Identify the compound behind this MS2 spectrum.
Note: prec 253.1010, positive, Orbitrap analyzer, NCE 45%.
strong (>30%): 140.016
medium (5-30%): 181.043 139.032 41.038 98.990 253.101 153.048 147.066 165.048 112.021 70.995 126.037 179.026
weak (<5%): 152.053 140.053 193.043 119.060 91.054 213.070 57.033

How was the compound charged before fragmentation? [M+H]+. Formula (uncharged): C12H16N2O2S. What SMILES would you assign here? Cc1nsc(C)c1C(=O)N(C1CC1)C1COC1.
